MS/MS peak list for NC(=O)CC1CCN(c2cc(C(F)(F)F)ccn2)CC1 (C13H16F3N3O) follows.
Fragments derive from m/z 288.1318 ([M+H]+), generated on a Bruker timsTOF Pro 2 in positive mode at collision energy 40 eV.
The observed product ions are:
81.070,0.03(C6H9+) 83.049,0.07(C5H7O+) 146.022,0.03(C6H3F3N+) 163.048,0.02(C6H6F3N2+) 175.049,0.18(C7H6F3N2+)
189.064,0.03(C8H8F3N2+) 199.048,0.07(C9H6F3N2+) 227.079,1.00(C11H10F3N2+)
